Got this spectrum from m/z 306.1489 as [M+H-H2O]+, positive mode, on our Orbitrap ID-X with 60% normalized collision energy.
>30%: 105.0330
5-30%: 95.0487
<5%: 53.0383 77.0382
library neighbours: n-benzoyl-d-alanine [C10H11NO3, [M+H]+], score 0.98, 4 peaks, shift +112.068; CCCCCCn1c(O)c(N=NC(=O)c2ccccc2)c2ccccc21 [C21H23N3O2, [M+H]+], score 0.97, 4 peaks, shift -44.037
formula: C20H21NO3
smiles: O=C(OC1(C(=O)Nc2ccccc2)CCCCC1)c1ccccc1
